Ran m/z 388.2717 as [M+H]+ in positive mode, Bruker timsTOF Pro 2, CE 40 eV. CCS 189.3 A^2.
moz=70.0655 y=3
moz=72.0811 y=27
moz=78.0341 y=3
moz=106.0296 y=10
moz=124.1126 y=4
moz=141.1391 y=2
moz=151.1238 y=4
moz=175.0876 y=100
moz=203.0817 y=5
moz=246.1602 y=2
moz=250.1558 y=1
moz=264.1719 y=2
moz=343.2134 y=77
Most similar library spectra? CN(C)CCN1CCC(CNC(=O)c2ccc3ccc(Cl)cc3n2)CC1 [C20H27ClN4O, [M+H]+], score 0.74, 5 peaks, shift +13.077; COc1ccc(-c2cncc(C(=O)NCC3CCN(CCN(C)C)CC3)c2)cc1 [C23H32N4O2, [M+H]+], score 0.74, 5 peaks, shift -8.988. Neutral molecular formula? C21H33N5O2. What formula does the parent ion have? C21H34N5O2+. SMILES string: CN(C)CCN1CCC(CNC(=O)C2CCCN2C(=O)c2ccccn2)CC1.
